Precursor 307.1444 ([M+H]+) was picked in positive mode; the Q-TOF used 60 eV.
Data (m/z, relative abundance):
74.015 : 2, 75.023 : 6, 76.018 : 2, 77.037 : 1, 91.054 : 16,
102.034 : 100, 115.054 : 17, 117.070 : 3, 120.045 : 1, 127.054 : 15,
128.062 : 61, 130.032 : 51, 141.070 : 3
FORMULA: C19H18N2O2
SMILES: N#Cc1cccc(C(=O)NCC2CCOC2c2ccccc2)c1
NAME: 3-cyano-N-{[(2S,3R)-2-phenyloxolan-3-yl]methyl}benzamide
